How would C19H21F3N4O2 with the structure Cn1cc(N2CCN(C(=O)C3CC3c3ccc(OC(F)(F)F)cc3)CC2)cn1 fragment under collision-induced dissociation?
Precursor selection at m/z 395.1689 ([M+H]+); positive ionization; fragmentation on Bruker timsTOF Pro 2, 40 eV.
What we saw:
strong (>30%): 115.0551 124.0877 143.0502 167.1301 201.0531 209.0418 211.0375 229.0483
